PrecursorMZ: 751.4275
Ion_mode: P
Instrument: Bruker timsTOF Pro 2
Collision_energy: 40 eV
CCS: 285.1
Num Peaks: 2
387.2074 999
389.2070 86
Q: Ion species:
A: [2M+Na]+
Q: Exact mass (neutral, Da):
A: 364.2184
Q: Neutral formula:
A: C20H32N2O2S
Q: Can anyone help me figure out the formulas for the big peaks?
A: 387.2074 C20H32N2NaO2S+
